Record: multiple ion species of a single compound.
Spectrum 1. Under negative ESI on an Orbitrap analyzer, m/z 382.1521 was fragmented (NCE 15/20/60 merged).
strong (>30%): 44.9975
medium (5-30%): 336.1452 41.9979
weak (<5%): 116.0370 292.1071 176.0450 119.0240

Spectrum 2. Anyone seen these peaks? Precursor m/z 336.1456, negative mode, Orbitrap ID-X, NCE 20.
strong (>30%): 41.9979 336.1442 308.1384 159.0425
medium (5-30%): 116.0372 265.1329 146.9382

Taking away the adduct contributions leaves 337.1539 from 382.1521 as [M+HCOO]-, 337.1529 from 336.1456 as [M-H]-.
1. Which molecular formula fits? C18H19N5O2
2. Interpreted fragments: from the [M+HCOO]- precursor, 336.1452 C18H18N5O2-, 41.9979 CNO-
3. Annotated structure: n1nc(Oc2ccc(C(C)(C)C)cc2)n(-c2ccc(C(N)=O)cc2)n1
